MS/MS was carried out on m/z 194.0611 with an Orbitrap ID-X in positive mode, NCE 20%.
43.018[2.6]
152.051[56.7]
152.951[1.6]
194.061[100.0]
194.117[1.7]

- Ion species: [M+H-H2O]+
- Candidate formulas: C10H10FNO3 (-0.4 ppm), C7H15Cl2N3 (+0.4 ppm), C8H12F3NS (+0.6 ppm), C6H9N7S (+1.8 ppm); 5 CHNOPSFCl formulas within 5 ppm
- Molecular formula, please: C10H10FNO3
- Assign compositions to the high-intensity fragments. 152.051 C8H7FNO+
- Ring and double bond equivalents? 6
- Deduced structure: C(=O)(O)c1cccc(F)c1N(C)C(C)=O
